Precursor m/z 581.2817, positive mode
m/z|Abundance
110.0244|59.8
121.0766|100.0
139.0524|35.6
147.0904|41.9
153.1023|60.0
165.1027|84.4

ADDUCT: [2M+H]+
FORMULA: C14H18N4O3
SMILES: Cc1ocnc1C(=O)NCC1CCCOC1c1cn[nH]c1
INSTRUMENT: Bruker timsTOF Pro 2
COLLISION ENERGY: 60 eV
CCS: 244.3
